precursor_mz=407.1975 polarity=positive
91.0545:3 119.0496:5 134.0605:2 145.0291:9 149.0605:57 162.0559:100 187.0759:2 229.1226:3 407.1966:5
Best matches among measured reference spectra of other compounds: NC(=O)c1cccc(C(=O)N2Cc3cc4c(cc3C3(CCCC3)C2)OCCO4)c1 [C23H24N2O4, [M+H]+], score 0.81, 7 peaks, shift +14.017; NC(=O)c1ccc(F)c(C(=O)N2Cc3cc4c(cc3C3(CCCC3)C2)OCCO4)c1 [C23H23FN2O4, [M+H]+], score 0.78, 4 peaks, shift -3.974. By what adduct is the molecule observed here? [M+H]+. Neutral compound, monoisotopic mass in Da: 406.1893. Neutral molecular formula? C24H26N2O4. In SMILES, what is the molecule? NC(=O)Cc1ccc(C(=O)N2Cc3cc4c(cc3C3(CCCC3)C2)OCCO4)cc1. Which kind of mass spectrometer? Bruker timsTOF Pro 2. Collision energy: 40 eV. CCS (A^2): 205.1.
